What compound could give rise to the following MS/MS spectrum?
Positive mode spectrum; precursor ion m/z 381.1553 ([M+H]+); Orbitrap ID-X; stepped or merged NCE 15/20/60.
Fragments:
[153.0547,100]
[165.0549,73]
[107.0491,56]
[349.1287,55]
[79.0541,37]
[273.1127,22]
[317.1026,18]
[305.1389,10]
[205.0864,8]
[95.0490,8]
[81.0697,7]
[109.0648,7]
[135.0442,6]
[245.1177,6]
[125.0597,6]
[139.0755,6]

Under [M+H]+, neutral M equals 381.1553 - 1.0073 = 380.1480 Da.
The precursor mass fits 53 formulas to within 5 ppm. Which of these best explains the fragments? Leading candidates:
C12H24N6O6S +0.6 ppm, 97%
C14H21N8O3P +1.6 ppm, 95%
C19H24O8 +2.4 ppm, 96%
Coverage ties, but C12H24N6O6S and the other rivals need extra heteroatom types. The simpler C19H24O8 is right (+2.4 ppm; RDBE 8).
Main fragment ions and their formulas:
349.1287 C18H21O7+, loss of methanol (CH4O)
165.0549 C9H9O3+, loss of C10H16O5
153.0547 C8H9O3+, loss of C11H16O5
107.0491 C7H7O+, loss of C12H18O7
79.0541 C6H7+, loss of C13H18O8
The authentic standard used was methyl 4-(4,6-dihydroxy-5-methoxy-2,5-dimethyl-3-oxocyclohexen-1-yl)oxy-2-hydroxy-3,6-dimethylbenzoate, C19H24O8, SMILES COC(=O)c1c(C)cc(OC2=C(C)C(=O)C(O)C(C)(OC)C2O)c(C)c1O.
